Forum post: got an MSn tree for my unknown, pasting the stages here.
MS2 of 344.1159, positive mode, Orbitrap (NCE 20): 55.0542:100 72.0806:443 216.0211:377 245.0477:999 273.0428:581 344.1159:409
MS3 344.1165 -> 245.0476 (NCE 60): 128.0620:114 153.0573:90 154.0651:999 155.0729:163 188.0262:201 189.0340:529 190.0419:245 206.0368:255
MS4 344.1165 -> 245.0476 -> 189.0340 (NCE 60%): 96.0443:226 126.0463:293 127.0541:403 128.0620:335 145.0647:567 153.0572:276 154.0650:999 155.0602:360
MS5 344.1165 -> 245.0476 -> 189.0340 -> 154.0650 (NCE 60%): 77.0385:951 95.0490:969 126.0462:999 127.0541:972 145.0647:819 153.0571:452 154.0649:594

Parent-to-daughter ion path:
C18H19ClN3O2+ -(C5H9NO)-> C13H10ClN2O+ -(C2H2NO)-> C11H8ClN+ -(Cl)-> C11H8N+
Adduct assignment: [M+H]+. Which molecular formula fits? C18H18ClN3O2. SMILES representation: O=C(CNC(=O)c1cncc(-c2ccc(Cl)cc2)c1)NCC1CC1.
